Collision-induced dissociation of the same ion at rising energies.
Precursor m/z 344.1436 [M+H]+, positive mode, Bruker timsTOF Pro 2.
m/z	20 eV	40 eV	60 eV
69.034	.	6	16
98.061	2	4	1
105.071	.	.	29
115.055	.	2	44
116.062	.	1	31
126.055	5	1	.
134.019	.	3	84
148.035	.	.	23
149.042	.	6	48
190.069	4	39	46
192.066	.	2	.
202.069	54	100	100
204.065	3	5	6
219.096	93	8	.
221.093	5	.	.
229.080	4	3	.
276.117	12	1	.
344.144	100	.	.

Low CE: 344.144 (C18H22N3O2S+) most intense. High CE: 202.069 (C12H12NS+) most intense.
Product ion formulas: 276.117 C14H18N3OS+, 219.096 C12H15N2S+, 202.069 C12H12NS+, 190.069 C11H12NS+, 69.034 C4H5O+. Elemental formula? C18H21N3O2S. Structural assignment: Cc1sc(CCNC(=O)CNC(=O)C2CC2)nc1-c1ccccc1.
